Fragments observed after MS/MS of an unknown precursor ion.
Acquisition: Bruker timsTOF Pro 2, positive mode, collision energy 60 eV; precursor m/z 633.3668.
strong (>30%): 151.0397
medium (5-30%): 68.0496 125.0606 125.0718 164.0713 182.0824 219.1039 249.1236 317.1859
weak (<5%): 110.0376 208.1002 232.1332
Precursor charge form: [2M+H]+
Neutral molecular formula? C18H24N2O3
Which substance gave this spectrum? N-(1-cyanopropan-2-yl)-4-(cyclopentyloxy)-3-methoxy-N-methylbenzamide
Proposed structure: COc1cc(C(=O)N(C)C(C)CC#N)ccc1OC1CCCC1
